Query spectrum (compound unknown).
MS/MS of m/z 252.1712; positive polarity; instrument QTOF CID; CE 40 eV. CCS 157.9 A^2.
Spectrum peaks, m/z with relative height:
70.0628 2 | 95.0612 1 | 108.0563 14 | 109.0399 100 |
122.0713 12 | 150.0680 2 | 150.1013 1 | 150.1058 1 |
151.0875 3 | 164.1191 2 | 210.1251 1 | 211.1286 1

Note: [M+H-H2O]+ assumed; M = 252.1712 + 17.0033 = 269.1745 Da.
Neutral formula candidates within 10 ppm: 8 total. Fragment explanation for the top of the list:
C13H23N3O3 +2.0 ppm, 98%
C10H24FN3O4 -2.2 ppm, 18%
C8H24ClN7O +5.2 ppm, 78%
C7H24N7O2P +5.9 ppm, 7%
Formula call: C13H23N3O3 | +2.0 ppm | RDBE 4
Interpreting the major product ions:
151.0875 C8H11N2O+, loss of C5H11NO
122.0713 C6H8N3+, loss of C7H14O2
109.0399 C5H5N2O+, loss of C8H17NO
108.0563 C5H6N3+, loss of C8H16O2
Parts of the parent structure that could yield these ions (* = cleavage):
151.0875 *C(=O)c1cnn(C(C)C)c1C
109.0399 *C(=O)c1cnn(*)c1C
Everything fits COCCC(CO)NC(=O)c1cnn(C(C)C)c1C, a C13H23N3O3 molecule.
